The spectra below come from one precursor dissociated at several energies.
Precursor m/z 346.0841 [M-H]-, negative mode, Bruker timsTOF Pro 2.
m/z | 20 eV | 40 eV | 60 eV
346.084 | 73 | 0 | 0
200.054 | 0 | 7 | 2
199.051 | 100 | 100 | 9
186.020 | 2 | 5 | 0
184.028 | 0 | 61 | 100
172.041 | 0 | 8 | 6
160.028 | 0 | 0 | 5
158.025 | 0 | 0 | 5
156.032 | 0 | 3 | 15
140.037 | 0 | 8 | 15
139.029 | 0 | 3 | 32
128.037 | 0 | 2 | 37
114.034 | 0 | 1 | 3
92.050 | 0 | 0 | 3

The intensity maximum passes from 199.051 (C11H7N2O2-) at low energy to 184.028 (C10H4N2O2-) at high energy.
Formula	C19H13N3O4
Smiles	CN1C(=O)c2ccc(NC(=O)c3cc(-c4ccccc4)no3)cc2C1=O
